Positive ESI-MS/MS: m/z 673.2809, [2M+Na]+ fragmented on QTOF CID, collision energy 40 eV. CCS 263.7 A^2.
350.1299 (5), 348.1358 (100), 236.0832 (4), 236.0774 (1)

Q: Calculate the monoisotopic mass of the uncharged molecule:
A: 325.1460
Q: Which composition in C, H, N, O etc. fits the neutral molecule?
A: C15H23N3O3S
Q: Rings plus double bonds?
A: 6
Q: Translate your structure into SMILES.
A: CN1CCOC(CN(C(=O)COCC2CC2)c2nccs2)C1
